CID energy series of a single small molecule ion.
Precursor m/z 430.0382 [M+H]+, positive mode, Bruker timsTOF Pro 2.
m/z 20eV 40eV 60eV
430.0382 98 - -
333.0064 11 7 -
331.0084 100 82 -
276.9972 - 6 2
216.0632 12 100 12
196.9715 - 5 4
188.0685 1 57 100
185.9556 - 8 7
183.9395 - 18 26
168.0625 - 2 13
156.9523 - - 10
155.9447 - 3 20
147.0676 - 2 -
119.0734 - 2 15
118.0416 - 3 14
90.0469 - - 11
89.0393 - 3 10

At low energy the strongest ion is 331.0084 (C15H12BrN2O2+), but at high energy 188.0685 (C9H9F3N+) outgrows it.
{"fragments": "331.0084 C15H12BrN2O2+, 216.0632 C10H9F3NO+, 188.0685 C9H9F3N+, 183.9395 C6H3BrNO+, 168.0625 C9H8F2N+, 156.9523 C5H4BrN+, 155.9447 C5H3BrN+, 119.0734 C8H9N+", "formula": "C17H15BrF3N3O2", "smiles": "c1(Br)cncc(C(=O)N(C)Cc2ccc(C(=O)NCC(F)(F)F)cc2)c1", "name": "5-bromo-N-methyl-N-({4-[(2,2,2-trifluoroethyl)carbamoyl]phenyl}methyl)pyridine-3-carboxamide"}
